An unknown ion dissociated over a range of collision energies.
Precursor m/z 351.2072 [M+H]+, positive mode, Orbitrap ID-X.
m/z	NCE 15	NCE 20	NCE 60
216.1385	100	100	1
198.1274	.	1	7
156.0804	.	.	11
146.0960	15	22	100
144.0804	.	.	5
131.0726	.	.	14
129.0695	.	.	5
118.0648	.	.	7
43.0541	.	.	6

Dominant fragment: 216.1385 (C14H18NO+) at low energy, 146.0960 (C10H12N+) at high energy.
Which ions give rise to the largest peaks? 216.1385 C14H18NO+, 156.0804 C11H10N+, 146.0960 C10H12N+, 131.0726 C9H9N+. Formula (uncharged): C22H26N2O2. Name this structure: N-[2-methyl-1-(2-methylpropanoyl)-3,4-dihydro-2H-quinolin-4-yl]-N-phenylacetamide. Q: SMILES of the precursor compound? CC(=O)N(c1ccccc1)C1CC(C)N(C(=O)C(C)C)c2ccccc21.
